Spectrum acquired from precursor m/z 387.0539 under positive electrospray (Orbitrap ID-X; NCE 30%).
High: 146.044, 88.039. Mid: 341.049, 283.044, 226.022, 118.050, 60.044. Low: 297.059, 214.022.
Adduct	[M+H]+
Formula	C15H19BrN2O5
Class	Amino acids, peptides, and analogues
Smiles	Cc1cc(C)c(NC(=O)CN(CC(=O)O)CC(=O)O)c(C)c1Br
Name	Mebrofenin
